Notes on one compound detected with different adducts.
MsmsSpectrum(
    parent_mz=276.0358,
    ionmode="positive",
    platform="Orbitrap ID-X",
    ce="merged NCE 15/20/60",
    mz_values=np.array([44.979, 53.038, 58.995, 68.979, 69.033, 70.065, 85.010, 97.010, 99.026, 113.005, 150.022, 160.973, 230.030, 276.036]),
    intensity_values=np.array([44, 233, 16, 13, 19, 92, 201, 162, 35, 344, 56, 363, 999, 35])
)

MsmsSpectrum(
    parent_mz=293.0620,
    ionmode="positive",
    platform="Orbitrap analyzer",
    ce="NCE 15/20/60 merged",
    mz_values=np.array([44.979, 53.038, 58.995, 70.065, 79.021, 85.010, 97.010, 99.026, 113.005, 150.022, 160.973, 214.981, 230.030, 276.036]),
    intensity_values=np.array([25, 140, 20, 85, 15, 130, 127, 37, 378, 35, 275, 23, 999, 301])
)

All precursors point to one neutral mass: 275.0285 from 276.0358 as [M+H]+; 275.0282 from 293.0620 as [M+NH4]+.
Formula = C10H13NO4S2
Fragments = from the [M+H]+ precursor, 230.030 C9H12NO2S2+; 160.973 C5H5O2S2+; 97.010 C5H5S+; 85.010 C4H5S+; 53.038 C4H5+
Smiles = Cc1ccc(S(=O)(=O)N2CCCC2C(=O)O)s1
Name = 1-[(5-methylthiophen-2-yl)sulfonyl]pyrrolidine-2-carboxylic acid
